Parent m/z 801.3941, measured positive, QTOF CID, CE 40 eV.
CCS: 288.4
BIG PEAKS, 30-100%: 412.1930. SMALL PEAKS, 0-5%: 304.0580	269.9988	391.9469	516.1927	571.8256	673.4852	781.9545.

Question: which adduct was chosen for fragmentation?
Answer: [2M+Na]+
Question: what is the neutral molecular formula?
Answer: C17H26F3N5O2
Question: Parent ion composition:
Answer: C34H52F6N10NaO4+
Question: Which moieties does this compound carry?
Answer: methoxy; urea; piperidine; trifluoromethyl
Question: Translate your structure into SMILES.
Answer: COC1(C(F)(F)F)CCN(C(=O)NC2CCc3nnc(C(C)C)n3C2)CC1
